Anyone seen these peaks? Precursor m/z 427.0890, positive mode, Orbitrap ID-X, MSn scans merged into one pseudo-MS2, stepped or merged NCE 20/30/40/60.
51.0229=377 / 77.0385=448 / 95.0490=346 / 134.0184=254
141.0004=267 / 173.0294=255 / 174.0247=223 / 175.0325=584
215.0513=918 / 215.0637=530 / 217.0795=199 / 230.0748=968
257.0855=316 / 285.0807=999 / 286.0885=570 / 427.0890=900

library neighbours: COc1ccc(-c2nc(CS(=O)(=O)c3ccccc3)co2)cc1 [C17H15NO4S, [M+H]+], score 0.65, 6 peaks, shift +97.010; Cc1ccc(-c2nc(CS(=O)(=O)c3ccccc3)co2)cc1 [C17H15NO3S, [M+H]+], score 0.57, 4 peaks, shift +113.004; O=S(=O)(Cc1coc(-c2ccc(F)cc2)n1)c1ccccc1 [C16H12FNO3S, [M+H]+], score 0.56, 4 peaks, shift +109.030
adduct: [M+H]+
neutral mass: 426.0820
formula: C20H18N4O3S2
fragments: 285.0807 C14H13N4OS+; 230.0748 C12H12N3S+; 77.0385 C6H5+
diagnostic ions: 77.0385 = phenyl
rdbe: 14
smiles: CCc1nc(-c2cccc(-c3noc(CNS(=O)(=O)c4ccccc4)n3)c2)cs1
name: N-({3-[3-(2-ETHYL-1,3-THIAZOL-4-YL)PHENYL]-1,2,4-OXADIAZOL-5-YL}METHYL)BENZENESULFONAMIDE
